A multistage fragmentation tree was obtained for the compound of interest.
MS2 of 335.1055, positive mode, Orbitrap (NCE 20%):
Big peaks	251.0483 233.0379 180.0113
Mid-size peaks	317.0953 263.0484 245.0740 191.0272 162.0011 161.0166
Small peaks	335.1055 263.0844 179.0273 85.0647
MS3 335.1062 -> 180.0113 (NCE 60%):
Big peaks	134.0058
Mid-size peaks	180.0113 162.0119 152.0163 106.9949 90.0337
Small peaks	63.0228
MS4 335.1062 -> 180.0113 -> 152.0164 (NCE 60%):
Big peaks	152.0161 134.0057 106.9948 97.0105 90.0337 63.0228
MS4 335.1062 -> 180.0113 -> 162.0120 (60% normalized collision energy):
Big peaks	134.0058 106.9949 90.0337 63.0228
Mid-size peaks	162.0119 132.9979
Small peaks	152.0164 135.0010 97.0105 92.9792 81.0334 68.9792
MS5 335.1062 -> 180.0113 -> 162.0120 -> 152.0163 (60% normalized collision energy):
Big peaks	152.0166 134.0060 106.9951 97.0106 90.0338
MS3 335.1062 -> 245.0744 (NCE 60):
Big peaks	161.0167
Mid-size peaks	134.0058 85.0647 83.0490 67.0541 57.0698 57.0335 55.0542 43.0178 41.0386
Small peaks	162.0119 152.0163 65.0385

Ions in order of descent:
C16H19N2O4S+ -(C3H6O3)-> C13H13N2OS+
adduct: [M+H]+
formula: C16H18N2O4S
smiles: O=C(O)CCN(C(=O)c1cccc2scnc12)C1CCOCC1
